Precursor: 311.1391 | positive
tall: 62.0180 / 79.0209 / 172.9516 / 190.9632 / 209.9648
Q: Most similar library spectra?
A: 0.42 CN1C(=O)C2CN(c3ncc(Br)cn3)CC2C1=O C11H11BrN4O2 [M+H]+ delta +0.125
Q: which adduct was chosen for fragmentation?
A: [M+H-H2O]+
Q: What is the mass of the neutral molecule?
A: 328.1423
Q: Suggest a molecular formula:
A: C18H20N2O4
Q: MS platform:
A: Orbitrap ID-X
Q: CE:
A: 30% (normalized)
